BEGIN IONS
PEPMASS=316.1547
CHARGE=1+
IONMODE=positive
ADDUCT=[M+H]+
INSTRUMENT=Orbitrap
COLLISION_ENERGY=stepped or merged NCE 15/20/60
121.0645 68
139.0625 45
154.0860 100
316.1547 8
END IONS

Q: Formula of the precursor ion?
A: C18H22NO4+
Q: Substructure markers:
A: 121.0645 = methoxybenzyl
Q: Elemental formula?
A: C18H21NO4
Q: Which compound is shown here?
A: N-(2,5-dimethoxyphenyl)-3-(4-methoxyphenyl)propanamide
Q: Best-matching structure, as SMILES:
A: COc1ccc(CCC(=O)Nc2cc(OC)ccc2OC)cc1
